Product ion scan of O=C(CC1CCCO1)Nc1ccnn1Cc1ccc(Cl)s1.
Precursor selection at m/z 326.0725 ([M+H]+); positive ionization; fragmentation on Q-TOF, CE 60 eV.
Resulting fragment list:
strong (>30%): 130.972
medium (5-30%): 78.941 87.000
weak (<5%): 94.996 96.003
CCS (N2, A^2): 175.6
